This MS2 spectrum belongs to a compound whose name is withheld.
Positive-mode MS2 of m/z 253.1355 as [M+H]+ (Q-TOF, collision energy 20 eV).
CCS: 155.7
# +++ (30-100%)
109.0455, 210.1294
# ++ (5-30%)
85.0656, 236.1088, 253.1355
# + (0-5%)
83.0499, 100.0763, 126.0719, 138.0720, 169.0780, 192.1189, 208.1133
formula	C13H17FN2O2
smiles	NC(=O)N(Cc1cccc(F)c1)CC1CCCO1
